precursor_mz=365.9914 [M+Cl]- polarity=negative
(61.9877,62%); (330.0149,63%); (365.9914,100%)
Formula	C13H15BrFNO3
Smiles	Fc1ccc(C(C)(O)C(=O)NC2CC(O)C2)cc1Br
Instrument	Orbitrap ID-X
Collision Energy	NCE 15%
